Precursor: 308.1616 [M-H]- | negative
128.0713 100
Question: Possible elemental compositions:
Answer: C15H23N3O4 (+0.1 ppm), C13H25F2N3OS (+0.8 ppm), C9H24N7O3P (+3.4 ppm), C12H24FN3O5 (-3.6 ppm), C8H20F5N7 (-3.7 ppm); 9 CHNOPSFCl formulas within 5 ppm
Question: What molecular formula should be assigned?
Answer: C15H23N3O4
Question: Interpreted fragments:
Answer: 128.0713 C6H10NO2-
Question: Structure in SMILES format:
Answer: CC(C)(C)c1coc(CNC(=O)N2CCCC(C(=O)O)C2)n1
Question: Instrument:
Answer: Orbitrap ID-X
Question: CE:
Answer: NCE 30
